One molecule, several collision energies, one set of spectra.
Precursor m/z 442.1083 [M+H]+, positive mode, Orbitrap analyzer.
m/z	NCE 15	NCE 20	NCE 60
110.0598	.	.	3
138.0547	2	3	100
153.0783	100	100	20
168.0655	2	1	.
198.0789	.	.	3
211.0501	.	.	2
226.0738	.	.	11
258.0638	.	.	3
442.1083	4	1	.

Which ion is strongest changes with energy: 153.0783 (C8H11NO2+) at the low end, 138.0547 (C7H8NO2+) at the high end.
What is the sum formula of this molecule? C21H19N3O6S
Inferred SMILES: COc1ccc(OC)c(NS(=O)(=O)c2ccc3c(c2)C(=O)N(C)c2ncccc2O3)c1
Can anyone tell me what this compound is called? N-(2,5-dimethoxyphenyl)-11-methyl-10-oxo-10,11-dihydropyrido[3,2-b][1,4]benzoxazepine-8-sulfonamide
